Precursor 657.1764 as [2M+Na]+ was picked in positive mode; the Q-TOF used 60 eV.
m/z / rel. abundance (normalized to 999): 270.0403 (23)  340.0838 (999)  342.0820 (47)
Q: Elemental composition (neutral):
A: C16H16ClN3O2
Q: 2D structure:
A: Cc1cc(C(=O)N2CCC23COC3)nn1-c1cccc(Cl)c1
